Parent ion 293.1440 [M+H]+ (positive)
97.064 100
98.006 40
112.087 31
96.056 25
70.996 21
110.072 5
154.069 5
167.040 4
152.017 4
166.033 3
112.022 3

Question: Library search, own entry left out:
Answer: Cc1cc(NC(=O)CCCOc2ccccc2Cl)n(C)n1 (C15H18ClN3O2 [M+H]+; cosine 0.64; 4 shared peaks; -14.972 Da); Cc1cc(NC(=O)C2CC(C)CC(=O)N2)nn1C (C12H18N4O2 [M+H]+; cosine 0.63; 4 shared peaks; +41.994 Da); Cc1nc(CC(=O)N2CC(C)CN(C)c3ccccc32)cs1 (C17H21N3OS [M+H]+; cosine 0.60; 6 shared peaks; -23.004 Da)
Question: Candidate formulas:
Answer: C14H20N4OS (+3.2 ppm), C13H22ClFN2O2 (+4.6 ppm), C12H22FN2O3P (+5.2 ppm), C16H18F2N2O (-6.8 ppm), C13H24O5S (+7.8 ppm); 25 CHNOPSFCl formulas within 10 ppm
Question: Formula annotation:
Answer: C14H20N4OS
Question: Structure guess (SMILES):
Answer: CN(C(=O)Cc1csc(C(C)(C)C)n1)c1ccn(C)n1
Question: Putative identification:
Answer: 2-(2-tert-butyl-1,3-thiazol-4-yl)-N-methyl-N-(1-methyl-1H-pyrazol-3-yl)acetamide
Question: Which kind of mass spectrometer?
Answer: Bruker timsTOF Pro 2
Question: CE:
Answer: 60 eV
Question: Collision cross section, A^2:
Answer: 172.0
